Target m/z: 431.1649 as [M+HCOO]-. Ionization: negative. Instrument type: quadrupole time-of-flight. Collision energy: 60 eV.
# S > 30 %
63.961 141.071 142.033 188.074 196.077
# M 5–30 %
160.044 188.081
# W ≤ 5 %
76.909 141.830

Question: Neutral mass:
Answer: 386.1664
Question: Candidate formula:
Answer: C21H26N2O3S
Question: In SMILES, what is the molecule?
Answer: C1C2(CCCN(C(=O)NCc3ccc(C)c4ccccc34)C2)CCS1(=O)=O
